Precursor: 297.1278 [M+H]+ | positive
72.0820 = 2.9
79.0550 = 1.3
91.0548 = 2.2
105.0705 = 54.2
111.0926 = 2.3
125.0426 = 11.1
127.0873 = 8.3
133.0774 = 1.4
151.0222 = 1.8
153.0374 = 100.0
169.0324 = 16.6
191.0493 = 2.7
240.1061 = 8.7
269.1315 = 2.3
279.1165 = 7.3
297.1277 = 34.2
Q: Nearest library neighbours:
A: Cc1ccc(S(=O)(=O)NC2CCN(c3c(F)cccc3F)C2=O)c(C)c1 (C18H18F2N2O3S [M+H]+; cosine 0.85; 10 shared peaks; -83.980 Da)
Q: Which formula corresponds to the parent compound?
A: C14H20N2O3S
Q: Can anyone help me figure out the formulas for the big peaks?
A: 240.1061 C12H18NO2S+, 169.0324 C8H9O2S+, 153.0374 C8H9OS+, 125.0426 C7H9S+, 105.0705 C8H9+
Q: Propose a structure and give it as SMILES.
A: C1(NS(=O)(=O)c2cc(C)ccc2C)C(=O)NCC1(C)C
Q: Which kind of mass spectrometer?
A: Bruker timsTOF Pro 2
Q: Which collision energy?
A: 20 eV
Q: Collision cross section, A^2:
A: 166.2
